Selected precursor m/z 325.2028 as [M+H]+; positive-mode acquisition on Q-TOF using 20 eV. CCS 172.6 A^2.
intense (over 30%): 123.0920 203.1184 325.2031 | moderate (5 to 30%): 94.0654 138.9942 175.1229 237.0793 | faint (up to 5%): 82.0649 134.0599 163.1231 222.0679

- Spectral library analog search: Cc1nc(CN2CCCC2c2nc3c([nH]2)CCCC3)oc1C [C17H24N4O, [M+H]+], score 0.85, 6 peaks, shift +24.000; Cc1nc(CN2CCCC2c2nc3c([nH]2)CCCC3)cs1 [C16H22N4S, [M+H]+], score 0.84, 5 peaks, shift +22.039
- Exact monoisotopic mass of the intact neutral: 324.1950
- Which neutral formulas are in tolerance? C19H24N4O (+1.6 ppm), C15H29FO6 (+2.2 ppm), C15H30ClFN2O2 (-7.6 ppm), C17H34Cl2O (-9.7 ppm); 25 CHNOPSFCl formulas within 10 ppm
- Molecular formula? C19H24N4O
- SMILES: NC(=O)c1cccc(CN2CCCC2c2nc3c([nH]2)CCCC3)c1
